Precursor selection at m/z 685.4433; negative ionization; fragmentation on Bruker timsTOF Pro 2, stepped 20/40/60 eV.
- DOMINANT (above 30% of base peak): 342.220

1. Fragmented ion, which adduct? [2M-H]-
2. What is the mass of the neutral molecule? 343.2260
3. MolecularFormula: C20H29N3O2
